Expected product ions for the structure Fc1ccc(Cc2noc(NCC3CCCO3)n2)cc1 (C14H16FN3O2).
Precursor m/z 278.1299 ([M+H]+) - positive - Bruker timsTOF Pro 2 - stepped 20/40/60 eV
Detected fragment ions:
83.030 13
97.045 3
109.045 100
111.048 11
124.056 24
151.067 46
177.047 2
278.131 15
Collision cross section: 158.9
